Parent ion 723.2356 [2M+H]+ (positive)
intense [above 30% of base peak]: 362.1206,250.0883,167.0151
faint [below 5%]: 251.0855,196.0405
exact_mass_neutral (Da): 361.1126
Identify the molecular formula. C19H17F2NO4
Precursor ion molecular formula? C38H35F4N2O8+
In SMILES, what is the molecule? O=C(O)c1ccc(C(=O)N2CCC(Oc3ccc(F)cc3)CC2)c(F)c1
Which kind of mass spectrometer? Bruker timsTOF Pro 2
Energy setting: stepped 20/40/60 eV
CCS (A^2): 279.6
